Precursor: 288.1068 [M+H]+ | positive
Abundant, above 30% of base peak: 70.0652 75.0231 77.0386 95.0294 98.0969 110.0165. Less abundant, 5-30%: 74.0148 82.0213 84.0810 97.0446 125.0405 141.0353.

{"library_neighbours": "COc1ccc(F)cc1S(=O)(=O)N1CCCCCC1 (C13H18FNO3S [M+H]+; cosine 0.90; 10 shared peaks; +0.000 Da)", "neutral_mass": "287.0991", "formula": "C13H18FNO3S", "fragments": "110.0165 C6H3FO+, 95.0294 C6H4F+, 77.0386 C6H5+, 75.0231 C6H3+, 70.0652 C4H8N+", "smiles": "COc1cc(S(=O)(=O)N2CCCCCC2)ccc1F", "instrument": "Bruker timsTOF Pro 2", "collision_energy": "60 eV", "ccs": "160.0"}
